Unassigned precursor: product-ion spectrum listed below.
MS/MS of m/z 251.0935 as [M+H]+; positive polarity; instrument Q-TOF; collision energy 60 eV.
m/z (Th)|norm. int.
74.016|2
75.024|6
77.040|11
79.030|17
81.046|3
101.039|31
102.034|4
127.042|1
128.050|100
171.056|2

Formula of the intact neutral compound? C14H10N4O
What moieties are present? amide, benzene ring, pyridine
Candidate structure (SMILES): O=C(Nc1ccc2ccccc2n1)c1cnccn1
